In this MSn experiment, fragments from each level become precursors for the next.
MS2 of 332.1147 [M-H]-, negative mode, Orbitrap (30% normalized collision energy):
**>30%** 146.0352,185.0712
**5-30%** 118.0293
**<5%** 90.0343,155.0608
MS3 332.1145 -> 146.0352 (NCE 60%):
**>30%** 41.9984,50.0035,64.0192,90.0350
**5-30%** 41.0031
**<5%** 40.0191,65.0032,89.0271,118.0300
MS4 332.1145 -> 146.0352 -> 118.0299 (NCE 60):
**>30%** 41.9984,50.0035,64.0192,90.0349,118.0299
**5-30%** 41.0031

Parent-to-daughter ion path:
C18H14N5O2- -(C11H10N2O)-> C7H4N3O- -(N2)-> C7H4NO-
What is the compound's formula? C18H15N5O2. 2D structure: O=C(NCCn1nnc2ccccc2c1=O)c1c[nH]c2ccccc12.
